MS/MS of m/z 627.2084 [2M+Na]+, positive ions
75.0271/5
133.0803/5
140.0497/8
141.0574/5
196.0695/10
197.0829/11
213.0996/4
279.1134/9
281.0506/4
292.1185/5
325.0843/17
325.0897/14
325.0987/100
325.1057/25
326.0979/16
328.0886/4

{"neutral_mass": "302.1089", "formula": "C16H18N2O2S", "precursor_ion": "C32H36N4NaO4S2+", "fragments": "140.0497 C10H6N+, 75.0271 C3H7S+", "smiles": "Cc1cc(CSC(C)C(=O)N2CCc3ccccc32)no1", "instrument": "Bruker timsTOF Pro 2", "collision_energy": "60 eV", "ccs": "236.9"}
